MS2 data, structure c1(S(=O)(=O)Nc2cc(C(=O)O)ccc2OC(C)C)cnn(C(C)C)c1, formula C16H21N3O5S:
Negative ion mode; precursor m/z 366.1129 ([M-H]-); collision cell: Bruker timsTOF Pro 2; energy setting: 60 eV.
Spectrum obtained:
67.0293 2 C3H3N2-
105.0207 4
106.0286 10 C6H4NO-
107.0364 3
108.0449 5 C6H6NO-
109.0765 100 C6H9N2-
118.0297 2 C7H4NO-
129.9834 7
173.0382 18 C6H9N2O2S-
201.0301 4
CCS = 196.1
